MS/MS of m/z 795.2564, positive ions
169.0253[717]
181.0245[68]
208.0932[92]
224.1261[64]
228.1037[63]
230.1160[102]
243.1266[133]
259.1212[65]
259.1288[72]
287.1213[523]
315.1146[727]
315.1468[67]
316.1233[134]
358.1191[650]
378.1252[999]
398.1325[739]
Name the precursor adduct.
[2M+H]+
Molecular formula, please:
C18H18F3N3O4
Can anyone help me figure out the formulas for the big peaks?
398.1325 C18H19F3N3O4+; 208.0932 C12H12F2N+; 181.0245 C7H5N2O4+
Annotated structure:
COc1c(C(=O)N2CCCC(c3cccc(C(F)(F)F)c3)C2)[nH]c(=O)[nH]c1=O
Which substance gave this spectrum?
5-methoxy-6-{3-[3-(trifluoromethyl)phenyl]piperidine-1-carbonyl}-1,2,3,4-tetrahydropyrimidine-2,4-dione
Instrument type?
Bruker timsTOF Pro 2
Collision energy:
60 eV
Collision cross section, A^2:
257.8
